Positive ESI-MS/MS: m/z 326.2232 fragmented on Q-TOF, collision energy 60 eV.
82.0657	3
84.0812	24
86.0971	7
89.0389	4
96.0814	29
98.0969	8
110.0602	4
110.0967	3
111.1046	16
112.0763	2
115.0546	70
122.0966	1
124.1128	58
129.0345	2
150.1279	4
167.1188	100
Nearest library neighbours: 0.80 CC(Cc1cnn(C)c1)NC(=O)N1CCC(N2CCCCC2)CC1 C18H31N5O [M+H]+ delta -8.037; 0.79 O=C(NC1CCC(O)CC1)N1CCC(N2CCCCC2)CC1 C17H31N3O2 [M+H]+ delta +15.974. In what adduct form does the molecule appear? [M+H]+. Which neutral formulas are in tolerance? C20H27N3O (+1.6 ppm), C15H33FNO3P (-7.0 ppm), C16H33ClFNO2 (-7.6 ppm); 16 CHNOPSFCl formulas within 10 ppm. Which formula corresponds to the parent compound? C20H27N3O. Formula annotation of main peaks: 167.1188 C9H15N2O+; 124.1128 C8H14N+; 115.0546 C9H7+; 96.0814 C6H10N+; 84.0812 C5H10N+. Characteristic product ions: 84.0812 = tetrahydropyridinium (piperidine type). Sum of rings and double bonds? 9. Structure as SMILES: O=C(NCC#Cc1ccccc1)N1CCC(N2CCCCC2)CC1.
